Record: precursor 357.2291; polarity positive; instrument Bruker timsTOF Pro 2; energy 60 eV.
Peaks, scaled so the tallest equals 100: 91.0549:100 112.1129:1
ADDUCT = [M+H]+
CANDIDATE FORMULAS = C20H28N4O2 (+1.7 ppm), C16H33FO7 (+2.2 ppm), C20H33FO2S (+9.2 ppm); 36 CHNOPSFCl formulas within 10 ppm
FORMULA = C20H28N4O2
DIAGNOSTIC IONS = 91.0549 = benzyl/tropylium
SMILES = CC(C)(O)CN(C(=O)NCCc1nccn1Cc1ccccc1)C1CC1
